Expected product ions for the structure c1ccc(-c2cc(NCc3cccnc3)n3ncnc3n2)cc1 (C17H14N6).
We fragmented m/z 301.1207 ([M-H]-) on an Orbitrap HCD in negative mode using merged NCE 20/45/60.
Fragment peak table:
41.0140:25 155.0481:28 182.0588:32 195.0667:252[C11H7N4-] 208.0619:64[C11H6N5-] 209.0698:60[C11H7N5-] 219.0918:45 301.1205:999[C17H13N6-]
